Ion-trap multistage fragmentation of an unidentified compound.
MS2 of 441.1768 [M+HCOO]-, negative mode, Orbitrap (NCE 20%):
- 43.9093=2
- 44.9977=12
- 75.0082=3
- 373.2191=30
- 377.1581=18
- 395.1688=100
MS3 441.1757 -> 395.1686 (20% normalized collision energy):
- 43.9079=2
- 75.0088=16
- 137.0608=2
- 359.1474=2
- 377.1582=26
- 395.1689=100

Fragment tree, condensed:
C21H29O10- -(CH2O2)-> C20H27O8-
- Suggest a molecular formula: C20H28O8
- Biosynthesis-based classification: Terpenoids; Triterpenoids; Quassinoids
- SMILES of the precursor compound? CC1=CC(=O)C(O)C2(C)C1CC1OC(=O)C(O)C3(O)C(C)C(O)C(O)C2C13C
- What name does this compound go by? 14,15beta-dihydroxyklaineanone
- Give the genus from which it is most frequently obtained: Eurycoma
